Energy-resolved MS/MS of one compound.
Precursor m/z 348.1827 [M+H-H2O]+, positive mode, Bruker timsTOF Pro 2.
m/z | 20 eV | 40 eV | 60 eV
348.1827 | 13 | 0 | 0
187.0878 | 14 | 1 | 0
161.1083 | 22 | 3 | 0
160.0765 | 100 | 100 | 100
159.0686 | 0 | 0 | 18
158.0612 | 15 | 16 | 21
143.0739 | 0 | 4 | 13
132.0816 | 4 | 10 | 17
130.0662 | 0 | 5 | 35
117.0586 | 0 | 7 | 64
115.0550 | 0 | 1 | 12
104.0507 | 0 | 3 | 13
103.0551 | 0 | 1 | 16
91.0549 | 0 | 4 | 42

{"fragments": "159.0686 C8H7N4+, 143.0739 C10H9N+, 132.0816 C9H10N+, 130.0662 C9H8N+, 117.0586 C8H7N+, 115.0550 C9H7+, 104.0507 C7H6N+, 103.0551 C8H7+", "formula": "C20H23N5O2", "smiles": "COC1(c2nc(-c3cnccn3)no2)CCN(Cc2cccc(C)c2)CC1"}
